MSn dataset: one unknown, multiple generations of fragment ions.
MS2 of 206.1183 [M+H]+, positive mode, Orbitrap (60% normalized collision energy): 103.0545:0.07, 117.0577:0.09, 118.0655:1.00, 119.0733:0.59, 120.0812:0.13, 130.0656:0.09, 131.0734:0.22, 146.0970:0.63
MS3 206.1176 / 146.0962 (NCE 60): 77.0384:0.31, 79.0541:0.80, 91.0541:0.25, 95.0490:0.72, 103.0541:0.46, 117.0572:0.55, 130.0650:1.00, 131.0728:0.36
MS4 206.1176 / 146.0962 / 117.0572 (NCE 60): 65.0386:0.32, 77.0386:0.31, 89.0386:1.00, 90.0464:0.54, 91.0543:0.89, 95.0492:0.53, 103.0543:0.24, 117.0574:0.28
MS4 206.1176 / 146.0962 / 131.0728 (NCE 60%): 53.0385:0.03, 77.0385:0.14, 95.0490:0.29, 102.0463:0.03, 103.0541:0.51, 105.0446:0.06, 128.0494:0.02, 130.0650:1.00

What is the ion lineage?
C12H16NO2+, minus C2H4O2 gives C10H12N+, minus C2H5 gives C8H7N+
C12H16NO2+, minus C2H4O2 gives C10H12N+, minus CH3 gives C9H9N+
1. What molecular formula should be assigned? C12H15NO2
2. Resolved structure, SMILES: CC(CC(=O)O)N1CCc2ccccc21
